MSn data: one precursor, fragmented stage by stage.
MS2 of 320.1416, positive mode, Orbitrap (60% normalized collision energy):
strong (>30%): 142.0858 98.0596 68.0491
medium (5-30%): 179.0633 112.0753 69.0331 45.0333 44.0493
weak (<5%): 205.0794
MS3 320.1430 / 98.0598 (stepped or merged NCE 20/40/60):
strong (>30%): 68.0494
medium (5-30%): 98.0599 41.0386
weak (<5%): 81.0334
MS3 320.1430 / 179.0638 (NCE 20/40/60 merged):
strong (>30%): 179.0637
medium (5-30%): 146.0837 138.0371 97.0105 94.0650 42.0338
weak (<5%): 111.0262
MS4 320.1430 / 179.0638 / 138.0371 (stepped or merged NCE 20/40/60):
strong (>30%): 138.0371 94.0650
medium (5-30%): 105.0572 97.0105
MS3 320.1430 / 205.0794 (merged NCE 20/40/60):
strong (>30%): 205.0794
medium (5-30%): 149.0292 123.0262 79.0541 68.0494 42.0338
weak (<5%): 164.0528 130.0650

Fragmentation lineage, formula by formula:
C16H22N3O2S+, minus C11H14N2OS gives C5H8NO+
C16H22N3O2S+, minus C7H11NO2 gives C9H11N2S+, minus C2H3N gives C7H8NS+
C16H22N3O2S+, minus C5H9NO2 gives C11H13N2S+
Adduct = [M+H]+
Formula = C16H21N3O2S
Smiles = Cc1nn(CCNC(=O)C2CCOC2)c(C)c1-c1cccs1
